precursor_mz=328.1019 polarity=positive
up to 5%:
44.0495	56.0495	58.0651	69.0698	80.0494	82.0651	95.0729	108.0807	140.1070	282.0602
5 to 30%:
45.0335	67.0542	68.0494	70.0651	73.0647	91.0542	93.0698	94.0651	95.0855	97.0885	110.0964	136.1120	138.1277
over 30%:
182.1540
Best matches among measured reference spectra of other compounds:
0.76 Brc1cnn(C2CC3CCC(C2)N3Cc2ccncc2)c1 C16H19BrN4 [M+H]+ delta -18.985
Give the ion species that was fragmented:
[M+H]+
What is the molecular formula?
C14H22BrN3O
Annotated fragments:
182.1540 C11H20NO+, 67.0542 C5H7+, 45.0335 C2H5O+
List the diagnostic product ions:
70.0651 = pyrrolinium (proline/pyrrolidine immonium)
Give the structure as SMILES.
CCOCCN1C2CCC1CC(n1cc(Br)cn1)C2
MS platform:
Orbitrap ID-X
Which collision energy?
60% (normalized)
